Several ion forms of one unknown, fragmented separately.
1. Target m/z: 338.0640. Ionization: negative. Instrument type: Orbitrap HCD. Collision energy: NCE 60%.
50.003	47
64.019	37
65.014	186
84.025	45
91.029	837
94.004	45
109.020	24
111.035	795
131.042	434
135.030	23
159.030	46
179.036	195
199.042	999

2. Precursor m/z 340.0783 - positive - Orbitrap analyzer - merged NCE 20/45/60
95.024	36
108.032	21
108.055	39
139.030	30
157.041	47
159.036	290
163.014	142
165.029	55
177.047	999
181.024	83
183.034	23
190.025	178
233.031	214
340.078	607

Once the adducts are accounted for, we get 339.0713 from 338.0640 as [M-H]-; 339.0710 from 340.0783 as [M+H]+.
1. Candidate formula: C12H11F2N7OS
2. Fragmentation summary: from the [M-H]- precursor, 50.003 C3N-
3. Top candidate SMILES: n1(CC(F)F)ccc(C(=O)Nc2nc(-c3cnn(C)c3)ns2)n1
